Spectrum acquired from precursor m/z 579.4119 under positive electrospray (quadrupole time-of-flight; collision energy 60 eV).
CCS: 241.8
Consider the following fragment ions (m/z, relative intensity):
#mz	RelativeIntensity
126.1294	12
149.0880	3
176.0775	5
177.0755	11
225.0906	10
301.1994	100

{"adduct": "[2M+Na]+", "neutral_mass": "278.2107", "precursor_ion": "C30H52N8NaO2+", "formula": "C15H26N4O", "smiles": "CC(C)N1CCCCC1C(=O)NCCc1nccn1C"}
